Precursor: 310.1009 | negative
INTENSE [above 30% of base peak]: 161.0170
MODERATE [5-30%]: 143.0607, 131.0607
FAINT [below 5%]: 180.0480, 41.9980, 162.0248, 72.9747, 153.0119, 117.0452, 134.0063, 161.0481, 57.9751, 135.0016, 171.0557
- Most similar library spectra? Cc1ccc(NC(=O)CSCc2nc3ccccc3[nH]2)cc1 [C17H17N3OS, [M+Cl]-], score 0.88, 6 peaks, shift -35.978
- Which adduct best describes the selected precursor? [M-H]-
- Exact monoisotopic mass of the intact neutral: 311.1092
- What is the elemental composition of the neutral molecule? C17H17N3OS
- Unsaturation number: 11
- 2D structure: O=C(CSCc1nc2ccccc2[nH]1)NCc1ccccc1
- Molecule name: 2-[(1H-benzimidazol-2-ylmethyl)sulfanyl]-N-benzylacetamide
- Instrument: Orbitrap ID-X
- Energy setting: NCE 60
